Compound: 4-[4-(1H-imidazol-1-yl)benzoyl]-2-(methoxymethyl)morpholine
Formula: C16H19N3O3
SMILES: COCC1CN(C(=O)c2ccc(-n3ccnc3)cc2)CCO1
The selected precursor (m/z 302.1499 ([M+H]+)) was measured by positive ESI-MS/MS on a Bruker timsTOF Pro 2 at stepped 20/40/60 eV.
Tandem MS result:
strong (>30%): 144.0689 [C9H8N2+] 302.1504 [C16H20N3O3+]
medium (5-30%): 116.0504 [C8H6N+] 143.0612 [C9H7N2+] 158.0843 171.0561 [C10H7N2O+] 200.0825 [C11H10N3O+]
weak (<5%): 171.0921 173.0714 [C10H9N2O+] 200.1188 [C12H14N3+] 214.0976 [C12H12N3O+]
